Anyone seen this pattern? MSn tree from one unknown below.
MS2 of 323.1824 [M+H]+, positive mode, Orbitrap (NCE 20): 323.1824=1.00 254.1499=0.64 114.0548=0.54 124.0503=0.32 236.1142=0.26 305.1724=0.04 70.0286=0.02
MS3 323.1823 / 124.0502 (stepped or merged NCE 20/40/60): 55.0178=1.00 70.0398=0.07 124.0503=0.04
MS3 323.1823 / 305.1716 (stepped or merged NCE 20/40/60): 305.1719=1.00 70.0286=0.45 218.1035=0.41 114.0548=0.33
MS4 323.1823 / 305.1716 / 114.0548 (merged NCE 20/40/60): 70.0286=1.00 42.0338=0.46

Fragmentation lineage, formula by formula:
C14H23N6O3+, minus C9H17N3O2 gives C5H6N3O+
C14H23N6O3+, minus H2O gives C14H21N6O2+, minus C9H13N5 gives C5H8NO2+
FORMULA: C14H22N6O3
SMILES: n1(CCC(=O)N2CCN(C(=O)N3CCOCC3)CC2)cncn1
